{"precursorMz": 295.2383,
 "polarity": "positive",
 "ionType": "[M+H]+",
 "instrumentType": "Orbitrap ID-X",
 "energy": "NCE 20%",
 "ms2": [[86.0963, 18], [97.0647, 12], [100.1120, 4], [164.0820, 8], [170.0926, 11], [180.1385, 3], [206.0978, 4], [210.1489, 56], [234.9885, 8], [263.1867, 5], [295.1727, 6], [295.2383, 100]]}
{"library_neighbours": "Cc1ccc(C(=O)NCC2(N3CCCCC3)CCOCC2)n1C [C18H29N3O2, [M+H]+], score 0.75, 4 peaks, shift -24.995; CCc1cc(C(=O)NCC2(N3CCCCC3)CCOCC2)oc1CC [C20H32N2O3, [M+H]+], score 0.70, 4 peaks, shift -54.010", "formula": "C17H30N2O2", "fragments": "210.1489 C12H20NO2+; 97.0647 C6H9O+; 86.0963 C5H12N+", "smiles": "CC1(C)CC1C(=O)NCC1(N2CCCCC2)CCOCC1"}
